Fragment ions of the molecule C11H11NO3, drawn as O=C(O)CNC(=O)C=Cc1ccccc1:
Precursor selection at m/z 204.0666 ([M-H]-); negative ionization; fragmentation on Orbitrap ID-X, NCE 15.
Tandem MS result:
160.0763	100	C10H10NO-
204.0658	44	C11H10NO3-
130.0657	21	C9H8N-
117.0706	9
132.0814	9	C9H10N-
41.9981	7	CNO-
